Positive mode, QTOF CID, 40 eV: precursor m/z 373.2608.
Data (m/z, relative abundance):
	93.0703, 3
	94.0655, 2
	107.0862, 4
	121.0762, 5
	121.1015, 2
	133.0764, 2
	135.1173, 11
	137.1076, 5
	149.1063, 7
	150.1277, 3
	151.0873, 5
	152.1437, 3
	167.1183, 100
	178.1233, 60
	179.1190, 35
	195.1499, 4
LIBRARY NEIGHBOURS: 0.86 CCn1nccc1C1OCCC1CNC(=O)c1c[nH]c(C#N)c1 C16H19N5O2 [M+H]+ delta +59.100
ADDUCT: [M+H]+
NEUTRAL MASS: 372.2525
FORMULA: C21H32N4O2
FRAGMENTS: 179.1190 C10H15N2O+, 178.1233 C11H16NO+, 167.1183 C9H15N2O+
SMILES: CCn1nccc1C1OCCC1CNC(=O)N1CC2C3CCC(C3)C2(C)C1
